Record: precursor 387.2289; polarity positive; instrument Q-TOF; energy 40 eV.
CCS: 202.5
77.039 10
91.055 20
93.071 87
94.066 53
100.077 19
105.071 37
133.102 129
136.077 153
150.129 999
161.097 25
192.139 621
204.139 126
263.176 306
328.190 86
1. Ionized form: [M+H]+
2. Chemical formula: C22H30N2O4
3. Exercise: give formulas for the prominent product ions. 263.176 C15H23N2O2+, 192.139 C12H18NO+, 150.129 C10H16N+
4. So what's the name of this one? 3-acetamido-N-[2-(4-methoxyphenoxy)ethyl]adamantane-1-carboxamide
5. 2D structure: C1C2CC3CC1(NC(C)=O)CC(C(=O)NCCOc1ccc(OC)cc1)(C2)C3
